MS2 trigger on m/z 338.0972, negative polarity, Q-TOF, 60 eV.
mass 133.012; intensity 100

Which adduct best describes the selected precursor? [M-H]-. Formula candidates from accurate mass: C18H17N3O2S (+1.0 ppm), C9H17F4N3O6 (-2.6 ppm), C7H17ClF3N7O3 (+3.3 ppm), C12H19F2N3O4S (-5.8 ppm); 72 CHNOPSFCl formulas within 10 ppm. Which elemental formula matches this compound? C18H17N3O2S. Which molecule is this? N-[6-(morpholin-4-yl)pyridin-3-yl]-1-benzothiophene-2-carboxamide. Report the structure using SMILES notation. O=C(Nc1ccc(N2CCOCC2)nc1)c1cc2ccccc2s1.
